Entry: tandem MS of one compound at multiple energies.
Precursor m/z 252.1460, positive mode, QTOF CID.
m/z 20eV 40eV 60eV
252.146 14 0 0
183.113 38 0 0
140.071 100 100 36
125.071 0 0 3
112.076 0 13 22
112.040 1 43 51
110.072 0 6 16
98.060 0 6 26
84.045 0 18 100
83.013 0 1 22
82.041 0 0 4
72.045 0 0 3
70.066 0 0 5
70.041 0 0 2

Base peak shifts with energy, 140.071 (C7H10NO2+) first, then 84.045 (C4H6NO+) at the top of the ramp.
Q: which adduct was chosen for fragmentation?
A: [M+H]+
Q: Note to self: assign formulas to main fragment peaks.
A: 183.113 C9H15N2O2+, 140.071 C7H10NO2+, 112.076 C6H10NO+, 112.040 C5H6NO2+, 110.072 C5H8N3+, 98.060 C5H8NO+, 84.045 C4H6NO+, 83.013 C4H3O2+
Q: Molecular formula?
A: C11H17N5O2
Q: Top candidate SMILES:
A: CN1CC(C(=O)NCCCn2cncn2)CC1=O
